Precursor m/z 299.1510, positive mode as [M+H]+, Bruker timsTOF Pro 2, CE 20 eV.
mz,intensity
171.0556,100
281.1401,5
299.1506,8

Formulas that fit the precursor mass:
C13H27FO2S2 (+0.2 ppm), C10H24Cl2N6 (-0.8 ppm), C16H18N4O2 (+2.5 ppm), C14H23N2O3P (-3.0 ppm); 29 CHNOPSFCl formulas within 10 ppm
Elemental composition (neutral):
C16H18N4O2
Major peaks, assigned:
281.1401 C16H17N4O+; 171.0556 C10H7N2O+
Notes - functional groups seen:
amide, lactam, benzene ring, pyrazole
What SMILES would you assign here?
O=C(NC1CCCCNC1=O)c1ccc(-n2cccn2)cc1
Assigned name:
N-(2-oxoazepan-3-yl)-4-(1H-pyrazol-1-yl)benzamide
